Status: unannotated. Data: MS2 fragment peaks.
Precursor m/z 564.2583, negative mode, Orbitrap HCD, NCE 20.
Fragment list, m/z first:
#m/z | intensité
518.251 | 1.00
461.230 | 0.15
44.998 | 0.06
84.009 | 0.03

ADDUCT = [M+HCOO]-
PRECURSOR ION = C28H34N7O6-
FORMULA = C27H33N7O4
CLASS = Benzenoids > Benzene and substituted derivatives > N-phenylureas
SMILES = CNC(=O)Nc1ccc(-c2nc(N3CC4CCC(C3)O4)c3cnn(C4CCC5(CC4)OCCO5)c3n2)cc1
